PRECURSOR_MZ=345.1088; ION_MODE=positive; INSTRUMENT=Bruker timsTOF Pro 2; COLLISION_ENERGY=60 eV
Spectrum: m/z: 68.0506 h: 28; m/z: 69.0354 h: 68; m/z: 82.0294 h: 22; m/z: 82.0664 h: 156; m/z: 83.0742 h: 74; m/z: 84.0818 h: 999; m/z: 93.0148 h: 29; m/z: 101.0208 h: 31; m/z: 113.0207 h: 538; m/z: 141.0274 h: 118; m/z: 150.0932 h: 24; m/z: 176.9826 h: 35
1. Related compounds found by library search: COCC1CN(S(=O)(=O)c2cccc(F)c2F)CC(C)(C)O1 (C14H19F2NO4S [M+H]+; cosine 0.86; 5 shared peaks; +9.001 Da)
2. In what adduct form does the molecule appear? [M+H]+
3. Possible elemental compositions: C15H18F2N2O3S (+2.6 ppm), C15H21O7P (-2.8 ppm), C11H17N6O5P (+5.0 ppm); 93 CHNOPSFCl formulas within 10 ppm
4. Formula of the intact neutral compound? C15H18F2N2O3S
5. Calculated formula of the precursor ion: C15H19F2N2O3S+
6. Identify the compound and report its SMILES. O=C(C1CC1)N1CCC(NS(=O)(=O)c2cccc(F)c2F)CC1
7. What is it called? N-(1-cyclopropanecarbonylpiperidin-4-yl)-2,3-difluorobenzene-1-sulfonamide
